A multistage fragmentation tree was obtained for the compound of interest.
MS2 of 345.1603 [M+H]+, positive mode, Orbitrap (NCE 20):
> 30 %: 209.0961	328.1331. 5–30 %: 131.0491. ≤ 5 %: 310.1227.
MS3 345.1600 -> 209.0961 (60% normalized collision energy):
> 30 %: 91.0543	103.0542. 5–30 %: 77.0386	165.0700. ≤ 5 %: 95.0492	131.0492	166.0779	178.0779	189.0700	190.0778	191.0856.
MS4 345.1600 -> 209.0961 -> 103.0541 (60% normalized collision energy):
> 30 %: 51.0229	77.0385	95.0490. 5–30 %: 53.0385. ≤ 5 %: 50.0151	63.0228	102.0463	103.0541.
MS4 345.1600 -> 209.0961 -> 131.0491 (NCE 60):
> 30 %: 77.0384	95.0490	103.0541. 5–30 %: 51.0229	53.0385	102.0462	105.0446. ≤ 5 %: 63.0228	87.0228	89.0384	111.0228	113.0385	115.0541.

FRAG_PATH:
C22H21N2O2+ -(C7H8N2O)-> C15H13O+ -(C7H6O)-> C8H7+
C22H21N2O2+ -(C7H8N2O)-> C15H13O+ -(C6H6)-> C9H7O+
formula	C22H20N2O2
smiles	NC(=O)c1ccccc1NC(=O)c1ccccc1CCc1ccccc1
